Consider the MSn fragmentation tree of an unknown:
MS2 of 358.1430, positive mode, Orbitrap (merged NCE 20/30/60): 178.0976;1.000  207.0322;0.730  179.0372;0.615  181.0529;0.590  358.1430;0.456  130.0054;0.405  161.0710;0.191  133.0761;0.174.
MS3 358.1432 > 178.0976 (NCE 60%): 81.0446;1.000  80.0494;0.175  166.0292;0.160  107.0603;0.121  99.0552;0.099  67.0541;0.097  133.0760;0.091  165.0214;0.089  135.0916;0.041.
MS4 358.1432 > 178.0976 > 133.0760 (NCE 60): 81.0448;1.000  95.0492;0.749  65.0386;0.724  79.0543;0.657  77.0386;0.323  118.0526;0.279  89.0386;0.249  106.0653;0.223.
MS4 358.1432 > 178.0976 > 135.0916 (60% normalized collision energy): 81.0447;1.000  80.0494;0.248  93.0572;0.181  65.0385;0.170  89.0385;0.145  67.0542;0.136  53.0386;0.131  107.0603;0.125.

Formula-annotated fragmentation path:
C18H21ClN5O+ -(C9H9ClN2)-> C9H12N3O+ -(CH3NO)-> C8H9N2+
C18H21ClN5O+ -(C9H9ClN2)-> C9H12N3O+ -(CHNO)-> C8H11N2+
Q: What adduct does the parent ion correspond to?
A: [M+H]+
Q: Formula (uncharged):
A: C18H20ClN5O
Q: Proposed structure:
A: CCc1nc2ccc(Cl)cn2c1C(=O)N1CCCC(c2ccn[nH]2)C1
